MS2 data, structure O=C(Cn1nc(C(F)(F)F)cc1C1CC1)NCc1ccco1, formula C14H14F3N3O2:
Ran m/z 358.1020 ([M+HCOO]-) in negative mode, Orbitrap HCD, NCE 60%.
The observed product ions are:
[
	41.998[64] [CNO-]
	44.998[999]
	68.995[85] [CF3-]
	149.051[20] [C8H6FN2-]
	169.057[193] [C8H7F2N2-]
	174.040[29] [C7H5F3N2-]
	175.048[188] [C7H6F3N2-]
	187.048[96] [C8H6F3N2-]
]
